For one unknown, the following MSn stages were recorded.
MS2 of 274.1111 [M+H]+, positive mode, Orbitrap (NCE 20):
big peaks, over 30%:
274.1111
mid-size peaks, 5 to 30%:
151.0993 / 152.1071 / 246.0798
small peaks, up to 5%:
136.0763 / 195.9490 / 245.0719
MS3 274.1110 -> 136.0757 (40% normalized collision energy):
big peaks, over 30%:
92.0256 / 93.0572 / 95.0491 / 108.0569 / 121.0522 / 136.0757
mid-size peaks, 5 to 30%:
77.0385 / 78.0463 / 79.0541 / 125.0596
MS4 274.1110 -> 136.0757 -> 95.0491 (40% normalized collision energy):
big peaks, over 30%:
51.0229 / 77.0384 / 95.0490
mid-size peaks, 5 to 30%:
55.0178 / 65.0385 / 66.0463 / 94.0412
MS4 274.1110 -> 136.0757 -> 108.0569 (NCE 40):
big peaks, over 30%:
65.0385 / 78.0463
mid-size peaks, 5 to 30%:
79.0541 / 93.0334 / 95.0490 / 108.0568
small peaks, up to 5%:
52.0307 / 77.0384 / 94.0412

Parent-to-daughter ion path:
C12H20NO4S+ -(C4H10O3S)-> C8H10NO+ -(C2H3N)-> C6H7O+
C12H20NO4S+ -(C4H10O3S)-> C8H10NO+ -(CH2N)-> C7H8O+
From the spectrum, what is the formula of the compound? C12H19NO4S
Molecular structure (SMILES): CCN(CCCS(=O)(=O)O)c1cccc(OC)c1
